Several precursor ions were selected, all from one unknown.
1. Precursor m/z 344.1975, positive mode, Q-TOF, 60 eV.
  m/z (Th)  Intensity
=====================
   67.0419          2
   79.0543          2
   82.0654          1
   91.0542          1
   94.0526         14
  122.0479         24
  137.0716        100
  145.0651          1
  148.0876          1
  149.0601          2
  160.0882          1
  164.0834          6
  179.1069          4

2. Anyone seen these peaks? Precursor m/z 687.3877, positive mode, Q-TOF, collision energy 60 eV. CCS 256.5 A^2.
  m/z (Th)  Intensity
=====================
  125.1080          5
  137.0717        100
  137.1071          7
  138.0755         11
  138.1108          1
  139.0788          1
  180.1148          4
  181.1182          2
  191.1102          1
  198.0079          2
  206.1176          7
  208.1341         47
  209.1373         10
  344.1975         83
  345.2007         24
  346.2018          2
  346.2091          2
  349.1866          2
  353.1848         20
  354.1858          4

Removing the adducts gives 343.1902 from 344.1975 as [M+H]+; 343.1902 from 687.3877 as [2M+H]+.
FORMULA: C19H25N3O3
FRAGMENTS: from the [M+H]+ precursor, 179.1069 C11H15O2+, 164.0834 C8H10N3O+, 137.0716 C7H9N2O+, 122.0479 C6H6N2O+, 94.0526 C5H6N2+
NAME: 7,8-dimethoxy-3-[5-(propan-2-yl)-1H-pyrazole-3-carbonyl]-2,3,4,5-tetrahydro-1H-3-benzazepine
SMILES: COc1cc2c(cc1OC)CCN(C(=O)c1cc(C(C)C)[nH]n1)CC2
